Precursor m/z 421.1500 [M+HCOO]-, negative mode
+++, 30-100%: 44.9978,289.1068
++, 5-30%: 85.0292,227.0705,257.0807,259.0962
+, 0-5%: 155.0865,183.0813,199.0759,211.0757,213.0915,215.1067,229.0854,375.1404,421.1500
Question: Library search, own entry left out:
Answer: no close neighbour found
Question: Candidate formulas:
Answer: C20H24O7 (-1.1 ppm), C12H27F2N4O3PS (+2.2 ppm), C21H25FO3S (+2.5 ppm), C21H20N4O3 (-4.6 ppm); 55 CHNOPSFCl formulas within 5 ppm
Question: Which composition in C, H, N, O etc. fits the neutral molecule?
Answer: C20H24O7
Question: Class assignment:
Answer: Prenol lipids / Terpene lactones
Question: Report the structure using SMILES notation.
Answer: C=C(C)C(=O)OC1C(C=O)=CCCC(CO)=CC2OC(=O)C(=C)C2C1OC
Question: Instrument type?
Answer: Orbitrap ID-X
Question: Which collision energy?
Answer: 15% (normalized)
